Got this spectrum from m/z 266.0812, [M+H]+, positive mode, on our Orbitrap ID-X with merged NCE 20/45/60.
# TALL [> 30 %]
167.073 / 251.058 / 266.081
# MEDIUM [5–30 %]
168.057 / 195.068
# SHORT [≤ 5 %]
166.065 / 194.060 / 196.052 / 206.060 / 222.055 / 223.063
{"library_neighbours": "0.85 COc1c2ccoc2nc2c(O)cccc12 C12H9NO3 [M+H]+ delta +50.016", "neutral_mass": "265.0739", "candidate_formulas": "C16H11NO3 (+0.1 ppm), C8H12F5NO3 (+0.7 ppm), C10H17Cl2N3O (-3.6 ppm), C10H12N5O2P (+4.0 ppm), C13H12FNO4 (-4.2 ppm); 13 CHNOPSFCl formulas within 5 ppm", "formula": "C16H11NO3", "fragments": "251.058 C15H9NO3+, 223.063 C14H9NO2+, 195.068 C13H9NO+, 194.060 C13H8NO+", "class": "Aristolactams", "np_class": "Alkaloids / Tyrosine alkaloids / Aporphine alkaloids", "smiles": "COc1cc2c3c(cc4ccccc4c3c1O)NC2=O", "name": "Piperolactam A", "reported_from": "Piper longum, Houttuynia cordata, Piper sanctum, among others"}
